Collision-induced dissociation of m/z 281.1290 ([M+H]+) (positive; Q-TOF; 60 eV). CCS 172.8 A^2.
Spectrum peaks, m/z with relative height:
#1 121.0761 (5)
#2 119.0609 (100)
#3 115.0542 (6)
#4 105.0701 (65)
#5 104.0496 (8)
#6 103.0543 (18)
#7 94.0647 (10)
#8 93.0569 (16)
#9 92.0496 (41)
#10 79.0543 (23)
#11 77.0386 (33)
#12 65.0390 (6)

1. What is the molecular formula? C17H16N2O2
2. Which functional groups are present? amide; benzene ring; pyridine
3. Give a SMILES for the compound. Cc1cccc2c1CC(C(=O)N1Cc3cccnc3C1)O2
